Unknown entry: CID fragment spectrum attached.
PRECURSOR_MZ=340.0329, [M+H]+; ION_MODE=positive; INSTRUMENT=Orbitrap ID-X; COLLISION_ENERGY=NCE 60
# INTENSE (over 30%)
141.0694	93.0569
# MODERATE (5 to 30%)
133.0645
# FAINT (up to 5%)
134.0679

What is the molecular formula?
C18H14BrNO
Identify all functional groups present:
amide; benzene ring; aryl bromide
Putative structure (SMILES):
O=C(Cc1ccc2ccccc2c1)Nc1cccc(Br)c1
